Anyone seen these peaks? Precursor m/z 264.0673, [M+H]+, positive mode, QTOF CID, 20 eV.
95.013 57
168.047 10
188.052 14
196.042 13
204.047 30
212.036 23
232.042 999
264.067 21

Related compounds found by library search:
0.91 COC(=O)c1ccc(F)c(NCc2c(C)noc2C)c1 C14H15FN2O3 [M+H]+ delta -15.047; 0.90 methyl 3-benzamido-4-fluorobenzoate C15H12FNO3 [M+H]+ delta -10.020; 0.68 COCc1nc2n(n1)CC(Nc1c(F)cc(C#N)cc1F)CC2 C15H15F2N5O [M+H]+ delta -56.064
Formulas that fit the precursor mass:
C8H13F4NO2S (-1.1 ppm), C13H10FNO4 (+2.4 ppm), C8H10F5NO3 (+7.4 ppm); 26 CHNOPSFCl formulas within 10 ppm
What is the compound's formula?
C13H10FNO4
Which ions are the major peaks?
232.042 C12H7FNO3+, 204.047 C11H7FNO2+
What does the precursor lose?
CH4O (methanol) to 232.042
Deduced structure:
O=C(Nc1cc(C(=O)OC)ccc1F)c1ccoc1
